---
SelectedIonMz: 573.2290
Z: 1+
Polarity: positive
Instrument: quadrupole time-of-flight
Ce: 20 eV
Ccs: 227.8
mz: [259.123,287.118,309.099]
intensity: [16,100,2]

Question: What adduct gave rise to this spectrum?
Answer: [2M+H]+
Question: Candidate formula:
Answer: C11H18N4O3S
